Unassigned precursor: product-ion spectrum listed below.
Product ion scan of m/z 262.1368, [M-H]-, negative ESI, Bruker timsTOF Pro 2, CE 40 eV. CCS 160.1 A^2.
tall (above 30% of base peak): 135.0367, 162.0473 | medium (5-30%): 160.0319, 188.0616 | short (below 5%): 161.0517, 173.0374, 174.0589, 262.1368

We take [M-H]-, so the intact neutral weighs 262.1368 + 1.0073 = 263.1441 Da.
Formula: C14H18FN3O, +2.6 ppm, RDBE 7 (one of 10 candidates at 10 ppm).
Consistent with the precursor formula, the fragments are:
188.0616 C10H7FN3-, loss of C4H10O
162.0473 C8H5FN3-, loss of C6H12O
160.0319 C8H3FN3-, loss of C6H14O
Annotated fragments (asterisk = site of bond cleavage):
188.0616 *CC(*)Nc1ncnc2ccc(F)cc12
162.0473 *Nc1ncnc2ccc(F)cc12
160.0319 *Nc1ncnc2ccc(F)cc12
Conclusion: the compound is CC(C)C(CCO)Nc1ncnc2ccc(F)cc12, formula C14H18FN3O.
